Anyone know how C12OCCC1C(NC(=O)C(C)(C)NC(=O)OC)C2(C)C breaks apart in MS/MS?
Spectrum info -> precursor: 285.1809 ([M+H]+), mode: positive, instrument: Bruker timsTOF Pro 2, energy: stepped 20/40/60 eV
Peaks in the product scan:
70.0648 2 = C4H8N+;
72.0806 16 = C4H10N+;
73.0647 7 = C4H9O+;
84.0443 8 = C4H6NO+;
91.0545 2 = C7H7+;
116.0708 100 = C5H10NO2+;
125.0964 18 = C8H13O+;
142.1230 31 = C8H16NO+;
144.0658 8 = C6H10NO3+;
182.1542 6 = C11H20NO+;
253.1548 9 = C13H21N2O3+;
285.1812 28 = C14H25N2O4+
Collision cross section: 163.8
